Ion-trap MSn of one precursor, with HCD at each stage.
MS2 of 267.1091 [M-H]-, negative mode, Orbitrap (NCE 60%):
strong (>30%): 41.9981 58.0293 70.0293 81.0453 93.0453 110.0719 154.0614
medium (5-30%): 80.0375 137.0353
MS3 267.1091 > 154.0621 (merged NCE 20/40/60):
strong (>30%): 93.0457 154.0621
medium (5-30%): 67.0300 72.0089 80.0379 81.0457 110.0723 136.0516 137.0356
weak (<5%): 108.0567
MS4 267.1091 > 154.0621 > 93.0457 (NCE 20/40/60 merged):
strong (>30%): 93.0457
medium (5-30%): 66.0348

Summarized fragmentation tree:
C11H15N4O4- -(C5H7NO2)-> C6H8N3O2- -(CH3NO2)-> C5H5N2-
1. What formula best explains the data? C11H16N4O4
2. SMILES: N(CCC(=O)NC(Cc1cnc[nH]1)C(=O)O)C(C)=O
3. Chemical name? Acetylcarnosine
